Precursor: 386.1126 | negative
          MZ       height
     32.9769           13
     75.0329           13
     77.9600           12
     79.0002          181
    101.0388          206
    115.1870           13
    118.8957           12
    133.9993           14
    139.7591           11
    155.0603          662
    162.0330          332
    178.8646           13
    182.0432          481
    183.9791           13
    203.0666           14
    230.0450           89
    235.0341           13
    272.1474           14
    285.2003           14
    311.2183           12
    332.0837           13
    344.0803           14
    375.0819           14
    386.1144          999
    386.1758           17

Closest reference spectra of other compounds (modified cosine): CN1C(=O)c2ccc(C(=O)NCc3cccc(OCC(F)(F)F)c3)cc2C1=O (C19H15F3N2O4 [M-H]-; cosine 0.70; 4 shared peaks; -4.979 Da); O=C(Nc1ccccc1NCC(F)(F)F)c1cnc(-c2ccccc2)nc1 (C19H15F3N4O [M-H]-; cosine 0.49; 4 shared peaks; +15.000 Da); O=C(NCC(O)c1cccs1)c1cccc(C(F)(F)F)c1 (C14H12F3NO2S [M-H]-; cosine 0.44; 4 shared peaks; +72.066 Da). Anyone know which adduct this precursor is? [M-H]-. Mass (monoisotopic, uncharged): 387.1195. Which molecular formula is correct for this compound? C20H16F3N3O2. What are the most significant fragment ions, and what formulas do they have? 230.0450 C10H7F3NO2-, 155.0603 C10H7N2-, 101.0388 C8H5-, 79.0002 C2HF2O-. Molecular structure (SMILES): O=C(NCc1cccc(OCC(F)(F)F)c1)c1cnnc(-c2ccccc2)c1. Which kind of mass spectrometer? Bruker timsTOF Pro 2. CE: 20/40/60 eV combined. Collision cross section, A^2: 208.6.
